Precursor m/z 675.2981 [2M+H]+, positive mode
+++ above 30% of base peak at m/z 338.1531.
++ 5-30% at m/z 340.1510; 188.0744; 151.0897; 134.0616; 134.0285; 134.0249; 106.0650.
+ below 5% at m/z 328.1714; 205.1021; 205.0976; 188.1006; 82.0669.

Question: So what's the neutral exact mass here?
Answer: 337.1460
Question: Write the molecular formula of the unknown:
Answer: C16H23N3O3S
Question: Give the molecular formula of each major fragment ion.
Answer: 338.1531 C16H24N3O3S+; 188.0744 C8H14NO2S+; 134.0616 C8H8NO+; 134.0285 C4H8NO2S+; 106.0650 C7H8N+; 82.0669 C5H8N+
Question: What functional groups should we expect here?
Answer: amide, sulfonamide, pyridine, piperidine
Question: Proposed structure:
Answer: O=C(CCc1ccncc1)NC1CCN(S(=O)(=O)C2CC2)CC1
Question: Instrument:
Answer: Bruker timsTOF Pro 2
Question: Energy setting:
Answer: 60 eV
Question: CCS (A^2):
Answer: 235.8
